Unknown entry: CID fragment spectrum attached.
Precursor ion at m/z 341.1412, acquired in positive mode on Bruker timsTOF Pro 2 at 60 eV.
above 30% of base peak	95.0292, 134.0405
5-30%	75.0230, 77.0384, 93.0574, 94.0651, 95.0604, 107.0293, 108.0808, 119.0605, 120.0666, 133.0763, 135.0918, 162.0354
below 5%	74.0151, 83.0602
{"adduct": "[M+H]+", "formula": "C18H17FN4O2", "groups": "amide; benzene ring; pyrrolidine; pyrazole; aryl fluoride", "smiles": "c1c(F)cccc1-c1cc(C(=O)N2CCCC2c2cnn(C)c2)on1"}
